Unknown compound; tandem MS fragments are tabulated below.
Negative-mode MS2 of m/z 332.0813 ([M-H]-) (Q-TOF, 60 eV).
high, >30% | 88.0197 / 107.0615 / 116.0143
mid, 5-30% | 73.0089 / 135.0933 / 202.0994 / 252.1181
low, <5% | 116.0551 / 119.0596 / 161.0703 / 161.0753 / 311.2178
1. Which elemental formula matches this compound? C16H16ClN3O3
2. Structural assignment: Cc1ncc(C(=O)Nc2ccc(Cl)c(C(=O)O)c2)c(C(C)C)n1
